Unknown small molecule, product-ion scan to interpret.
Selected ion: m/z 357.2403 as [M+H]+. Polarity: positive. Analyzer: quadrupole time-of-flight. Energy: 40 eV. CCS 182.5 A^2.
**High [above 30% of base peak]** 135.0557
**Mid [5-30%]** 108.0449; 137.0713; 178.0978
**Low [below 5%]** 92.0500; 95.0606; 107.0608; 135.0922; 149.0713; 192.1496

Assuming [M+H]+, what neutral mass results? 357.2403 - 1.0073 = 356.2330 Da.
27 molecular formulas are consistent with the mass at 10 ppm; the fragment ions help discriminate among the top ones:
C19H28N6O +1.6 ppm, 100%
C16H29FN6O2 -1.6 ppm, 100%
C17H33N4O2P -3.1 ppm, 100%
Rather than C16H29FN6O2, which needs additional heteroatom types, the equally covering C19H28N6O is selected (+1.6 ppm, RDBE 9).
Which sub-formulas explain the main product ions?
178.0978 C9H12N3O+, loss of C10H17N3
137.0713 C7H9N2O+, loss of C12H20N4
135.0557 C7H7N2O+, loss of C12H22N4
108.0449 C6H6NO+, loss of C13H23N5
95.0606 C5H7N2+, loss of C14H22N4O
Portions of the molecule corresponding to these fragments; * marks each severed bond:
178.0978 *CN(C)c1ncccc1C(=O)NC
137.0713 *c1ncccc1C(=O)NC
135.0557 *c1ncccc1C(=O)NC
108.0449 *C(=O)c1cccnc1*
These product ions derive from c1(C2C(CN(C)c3ncccc3C(=O)NC)CCCN2C)cnn(C)c1, molecular formula C19H28N6O.
